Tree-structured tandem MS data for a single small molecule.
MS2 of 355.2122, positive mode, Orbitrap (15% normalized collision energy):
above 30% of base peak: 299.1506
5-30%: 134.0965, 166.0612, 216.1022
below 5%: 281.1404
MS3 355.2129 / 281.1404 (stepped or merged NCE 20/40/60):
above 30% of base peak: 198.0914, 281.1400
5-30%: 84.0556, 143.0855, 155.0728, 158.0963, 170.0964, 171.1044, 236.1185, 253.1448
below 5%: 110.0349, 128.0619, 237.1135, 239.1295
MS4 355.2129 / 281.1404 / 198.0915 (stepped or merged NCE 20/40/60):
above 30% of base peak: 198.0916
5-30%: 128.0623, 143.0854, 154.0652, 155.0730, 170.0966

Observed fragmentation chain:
C20H27N4O2+, minus C4H10O gives C16H17N4O+, minus C3H5N3 gives C13H12NO+
ADDUCT	[M+H]+
FORMULA	C20H26N4O2
SMILES	c1(C)c(C)cccc1N1CC(C(=O)Nc2ccnn2C(C)(C)C)CC1=O
